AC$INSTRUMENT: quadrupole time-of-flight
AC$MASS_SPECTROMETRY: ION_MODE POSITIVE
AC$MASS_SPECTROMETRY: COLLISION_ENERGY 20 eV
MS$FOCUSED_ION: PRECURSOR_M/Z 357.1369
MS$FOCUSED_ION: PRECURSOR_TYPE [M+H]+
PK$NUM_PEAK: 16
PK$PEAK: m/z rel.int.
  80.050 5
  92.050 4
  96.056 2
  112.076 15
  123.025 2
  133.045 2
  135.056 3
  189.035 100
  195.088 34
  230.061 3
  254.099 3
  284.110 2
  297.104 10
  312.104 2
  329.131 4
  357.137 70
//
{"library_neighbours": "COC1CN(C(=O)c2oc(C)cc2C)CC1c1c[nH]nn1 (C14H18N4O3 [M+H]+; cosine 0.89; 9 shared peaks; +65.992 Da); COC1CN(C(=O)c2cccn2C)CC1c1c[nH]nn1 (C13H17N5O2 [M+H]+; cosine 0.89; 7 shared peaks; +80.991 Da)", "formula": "C18H17FN4O3", "smiles": "COC1CN(C(=O)c2ccc(-c3ccccc3F)o2)CC1c1c[nH]nn1"}
